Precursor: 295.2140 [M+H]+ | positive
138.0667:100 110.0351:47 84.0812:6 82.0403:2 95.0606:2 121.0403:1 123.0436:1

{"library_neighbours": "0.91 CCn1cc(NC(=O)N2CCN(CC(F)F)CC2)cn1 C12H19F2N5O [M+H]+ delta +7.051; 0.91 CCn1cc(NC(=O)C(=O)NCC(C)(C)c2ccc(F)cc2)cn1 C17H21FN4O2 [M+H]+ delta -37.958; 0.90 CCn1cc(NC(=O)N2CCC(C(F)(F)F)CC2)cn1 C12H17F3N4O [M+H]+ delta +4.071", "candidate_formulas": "C12H27FN4O3 (0.0 ppm), C15H26N4O2 (+3.9 ppm), C10H24F2N8 (-8.4 ppm), C14H30O6 (+8.4 ppm), C8H23FN10O (+9.1 ppm); 11 CHNOPSFCl formulas within 10 ppm", "formula": "C15H26N4O2", "precursor_ion": "C15H27N4O2+", "fragments": "138.0667 C6H8N3O+; 110.0351 C4H4N3O+; 84.0812 C5H10N+", "smiles": "CCn1cc(NC(=O)N2CCC(OCC(C)C)CC2)cn1", "instrument": "Bruker timsTOF Pro 2", "collision_energy": "40 eV"}
